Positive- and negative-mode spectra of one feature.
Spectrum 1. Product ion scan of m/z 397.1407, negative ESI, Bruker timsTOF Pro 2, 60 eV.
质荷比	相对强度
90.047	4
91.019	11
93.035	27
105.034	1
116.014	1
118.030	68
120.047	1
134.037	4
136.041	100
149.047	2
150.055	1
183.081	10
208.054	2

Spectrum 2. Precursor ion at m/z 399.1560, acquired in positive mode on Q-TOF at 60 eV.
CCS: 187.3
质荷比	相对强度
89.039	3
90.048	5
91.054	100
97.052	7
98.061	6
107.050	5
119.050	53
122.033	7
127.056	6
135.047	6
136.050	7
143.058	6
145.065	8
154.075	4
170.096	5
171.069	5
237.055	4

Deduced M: 398.1480 from 397.1407 as [M-H]-, 398.1487 from 399.1560 as [M+H]+.
Formula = C21H22N2O6
Fragments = from the [M+H]+ precursor, 145.065 C10H9O+, 143.058 C6H9NO3+, 119.050 C8H7O+, 97.052 C5H7NO+, 91.054 C7H7+
Smiles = c1ccc(C(N)=O)c(OCc2cccc(C(=O)N3CCOC(CC(=O)O)C3)c2)c1
